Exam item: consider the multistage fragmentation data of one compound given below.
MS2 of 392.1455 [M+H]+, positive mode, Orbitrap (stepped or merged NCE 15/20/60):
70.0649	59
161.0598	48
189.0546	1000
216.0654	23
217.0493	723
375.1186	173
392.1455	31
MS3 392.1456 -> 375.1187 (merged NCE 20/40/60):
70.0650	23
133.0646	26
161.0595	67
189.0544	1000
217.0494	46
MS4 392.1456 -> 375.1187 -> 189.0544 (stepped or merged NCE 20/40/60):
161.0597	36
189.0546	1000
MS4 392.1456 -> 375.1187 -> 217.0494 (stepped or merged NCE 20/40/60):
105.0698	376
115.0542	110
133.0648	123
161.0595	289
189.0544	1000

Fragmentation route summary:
C18H22N3O7+ -(H3N)-> C18H19N2O7+ -(C7H10N2O4)-> C11H9O3+
C18H22N3O7+ -(H3N)-> C18H19N2O7+ -(C6H10N2O3)-> C12H9O4+
{"formula": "C18H21N3O7", "name": "EiM07-20341", "smiles": "Oc1ccc2c(C)c(CC(=O)NC(CCCNC(N)=O)C(=O)O)c(=O)oc2c1"}
